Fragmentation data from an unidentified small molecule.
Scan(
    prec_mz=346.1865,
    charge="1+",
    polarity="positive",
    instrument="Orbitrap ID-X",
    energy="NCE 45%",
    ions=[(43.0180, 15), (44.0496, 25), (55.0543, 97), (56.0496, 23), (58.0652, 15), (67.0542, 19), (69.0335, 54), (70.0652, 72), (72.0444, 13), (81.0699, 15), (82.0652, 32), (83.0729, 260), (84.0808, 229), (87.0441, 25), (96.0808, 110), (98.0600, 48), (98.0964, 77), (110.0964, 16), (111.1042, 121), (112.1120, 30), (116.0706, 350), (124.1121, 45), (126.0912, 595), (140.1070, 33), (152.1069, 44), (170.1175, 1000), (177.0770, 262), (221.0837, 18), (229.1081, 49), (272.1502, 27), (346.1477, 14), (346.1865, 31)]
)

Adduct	[M+H]+
Formula	C17H23N5O3
Smiles	Cn1cc(-c2cnc(OC3CCN(C4COCC4O)CC3)nc2)cn1
